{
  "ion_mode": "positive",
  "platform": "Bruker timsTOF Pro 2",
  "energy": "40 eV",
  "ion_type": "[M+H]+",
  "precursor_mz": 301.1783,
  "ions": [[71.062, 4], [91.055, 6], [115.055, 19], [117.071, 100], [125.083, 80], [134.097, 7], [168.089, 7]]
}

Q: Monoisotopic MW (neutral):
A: 300.1699
Q: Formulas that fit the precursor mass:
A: C12H21FN6O2 (+0.1 ppm), C17H23F3O (+3.1 ppm), C15H20N6O (+3.9 ppm), C11H26ClFN4O2 (-6.0 ppm); 21 CHNOPSFCl formulas within 10 ppm
Q: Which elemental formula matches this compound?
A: C15H20N6O
Q: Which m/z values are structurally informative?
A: 91.055 = benzyl/tropylium
Q: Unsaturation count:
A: 9
Q: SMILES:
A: C1(C)c2ccccc2CN1C(=O)NCc1nnc(N(C)C)[nH]1
